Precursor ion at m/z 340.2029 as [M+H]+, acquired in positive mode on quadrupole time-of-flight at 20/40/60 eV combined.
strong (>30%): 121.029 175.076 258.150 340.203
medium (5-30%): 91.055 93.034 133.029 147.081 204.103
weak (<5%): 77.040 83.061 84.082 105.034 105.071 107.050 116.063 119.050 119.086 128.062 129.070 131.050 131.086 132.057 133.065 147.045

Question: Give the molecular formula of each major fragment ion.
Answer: 258.150 C16H20NO2+; 175.076 C11H11O2+; 147.081 C10H11O+; 133.029 C8H5O2+; 121.029 C7H5O2+
Question: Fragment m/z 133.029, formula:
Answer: C8H5O2+
Question: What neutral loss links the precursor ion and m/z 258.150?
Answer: C4H6N2
Question: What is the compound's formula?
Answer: C20H25N3O2
Question: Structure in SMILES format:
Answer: Cc1nccn1C1CCCN(C(=O)c2ccccc2OCC2CC2)C1
